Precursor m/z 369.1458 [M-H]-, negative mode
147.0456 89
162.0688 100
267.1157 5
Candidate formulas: C20H22N2O5 (+0.6 ppm), C13H27FN4O3S2 (+6.0 ppm), C20H22F4O2 (-6.8 ppm), C12H24ClF5N4O (-7.6 ppm); 91 CHNOPSFCl formulas within 10 ppm
Identify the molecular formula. C20H22N2O5
Canonical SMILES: COc1cc2c(cc1OC)C(CC(=O)O)N(C(=O)c1cccc(C)n1)CC2
Which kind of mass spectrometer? Bruker timsTOF Pro 2
Which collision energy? 40 eV
Collision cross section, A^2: 197.8
